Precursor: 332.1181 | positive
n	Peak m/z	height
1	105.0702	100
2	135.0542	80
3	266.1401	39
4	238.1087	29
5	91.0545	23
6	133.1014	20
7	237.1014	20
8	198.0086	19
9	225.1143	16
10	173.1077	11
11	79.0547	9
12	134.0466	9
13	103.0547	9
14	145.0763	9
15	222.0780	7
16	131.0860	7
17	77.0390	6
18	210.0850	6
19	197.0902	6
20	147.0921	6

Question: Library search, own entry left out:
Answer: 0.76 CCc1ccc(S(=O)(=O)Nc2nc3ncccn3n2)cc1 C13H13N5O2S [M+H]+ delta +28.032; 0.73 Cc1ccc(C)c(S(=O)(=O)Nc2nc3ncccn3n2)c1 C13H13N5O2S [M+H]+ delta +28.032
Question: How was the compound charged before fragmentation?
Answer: [M+H]+
Question: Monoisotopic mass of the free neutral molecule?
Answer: 331.1103
Question: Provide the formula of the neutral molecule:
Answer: C15H17N5O2S
Question: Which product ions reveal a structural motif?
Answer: 91.0545 = benzyl/tropylium; 77.0390 = phenyl
Question: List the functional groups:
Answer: sulfonamide, benzene ring
Question: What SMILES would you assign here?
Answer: CCc1ccc(S(=O)(=O)Nc2nc3cnccn3n2)cc1CC
Question: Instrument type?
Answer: Bruker timsTOF Pro 2
Question: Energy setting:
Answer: 40 eV
Question: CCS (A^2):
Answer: 181.7
